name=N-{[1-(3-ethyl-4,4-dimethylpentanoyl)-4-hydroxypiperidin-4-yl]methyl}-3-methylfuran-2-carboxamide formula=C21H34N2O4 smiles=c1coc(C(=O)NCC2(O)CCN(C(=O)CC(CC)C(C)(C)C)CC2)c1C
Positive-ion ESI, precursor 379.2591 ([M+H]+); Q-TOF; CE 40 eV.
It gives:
major, above 30% of base peak: 192.1025 [C11H14NO2+],109.0287 [C6H5O2+],96.0809 [C6H10N+],221.1289 [C12H17N2O2+] | moderate, 5-30%: 164.1071 [C10H14NO+],204.1024 [C12H14NO2+],110.0604 [C6H8NO+],71.0857 [C5H11+] | minor, below 5%: 141.1273 [C9H17O+],126.0556 [C6H8NO2+],139.0871 [C7H11N2O+],176.1074 [C11H14NO+]
